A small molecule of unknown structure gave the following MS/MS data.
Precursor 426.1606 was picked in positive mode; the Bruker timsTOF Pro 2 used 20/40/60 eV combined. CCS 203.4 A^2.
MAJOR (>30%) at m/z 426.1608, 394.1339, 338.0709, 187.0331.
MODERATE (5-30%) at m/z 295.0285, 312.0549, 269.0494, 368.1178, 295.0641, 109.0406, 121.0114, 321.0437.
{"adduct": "[M+H]+", "precursor_ion": "C21H24N5O3S+", "fragments": "394.1339 C20H20N5O2S+; 368.1178 C18H18N5O2S+; 338.0709 C16H12N5O2S+; 321.0437 C16H9N4O2S+; 312.0549 C14H10N5O2S+; 295.0285 C14H7N4O2S+", "neutral_losses": "CH4O (methanol) to 394.1339", "formula": "C21H23N5O3S", "smiles": "c1cccc(-c2nc(-c3nc4c(c(=O)[nH]c(=O)n4CCCC)n3CCOC)cs2)c1"}
